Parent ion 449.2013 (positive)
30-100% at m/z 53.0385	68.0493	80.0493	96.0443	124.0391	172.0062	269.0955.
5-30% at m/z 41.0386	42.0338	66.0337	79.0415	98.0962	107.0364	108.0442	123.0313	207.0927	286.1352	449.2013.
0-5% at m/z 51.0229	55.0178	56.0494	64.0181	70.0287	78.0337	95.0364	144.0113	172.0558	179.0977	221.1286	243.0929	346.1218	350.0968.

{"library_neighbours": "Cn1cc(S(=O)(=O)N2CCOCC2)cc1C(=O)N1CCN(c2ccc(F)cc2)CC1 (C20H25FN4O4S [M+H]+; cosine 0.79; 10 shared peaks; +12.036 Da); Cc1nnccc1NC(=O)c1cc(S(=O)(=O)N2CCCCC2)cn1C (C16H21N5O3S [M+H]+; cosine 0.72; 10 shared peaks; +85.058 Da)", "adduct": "[M+H]+", "neutral_mass": "448.1944", "formula": "C22H29FN4O3S", "precursor_ion": "C22H30FN4O3S+", "smiles": "S(=O)(=O)(c1cc(C(=O)N2CCN(c3ccccc3F)CC2)n(C)c1)N1CCC(C)CC1", "name": "1-(2-FLUOROPHENYL)-4-{1-METHYL-4-[(4-METHYLPIPERIDIN-1-YL)SULFONYL]-1H-PYRROLE-2-CARBONYL}PIPERAZINE", "instrument": "Orbitrap ID-X, MSn scans merged into one pseudo-MS2", "collision_energy": "merged NCE 20/30/40/60"}
